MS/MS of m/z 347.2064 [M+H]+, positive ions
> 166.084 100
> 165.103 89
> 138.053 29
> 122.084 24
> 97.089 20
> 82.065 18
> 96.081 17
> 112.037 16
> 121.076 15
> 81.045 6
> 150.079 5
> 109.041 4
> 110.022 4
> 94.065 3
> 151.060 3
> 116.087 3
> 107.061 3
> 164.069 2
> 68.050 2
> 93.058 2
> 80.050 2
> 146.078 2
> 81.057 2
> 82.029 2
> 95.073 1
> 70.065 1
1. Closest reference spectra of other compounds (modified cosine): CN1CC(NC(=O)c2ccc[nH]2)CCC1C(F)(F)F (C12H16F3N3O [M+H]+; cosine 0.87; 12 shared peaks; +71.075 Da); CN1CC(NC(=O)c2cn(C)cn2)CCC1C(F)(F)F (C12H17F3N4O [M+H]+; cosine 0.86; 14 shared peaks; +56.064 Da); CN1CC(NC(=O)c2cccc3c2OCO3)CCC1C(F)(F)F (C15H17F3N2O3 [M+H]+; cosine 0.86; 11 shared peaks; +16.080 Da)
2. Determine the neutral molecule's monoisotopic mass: 346.1980
3. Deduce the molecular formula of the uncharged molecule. C16H25F3N4O
4. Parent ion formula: C16H26F3N4O+
5. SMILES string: c1c(C(C)(C)C)nn(C)c1C(=O)NC1CCC(C(F)(F)F)N(C)C1
6. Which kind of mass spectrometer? Bruker timsTOF Pro 2
7. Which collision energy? 60 eV
8. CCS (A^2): 187.8
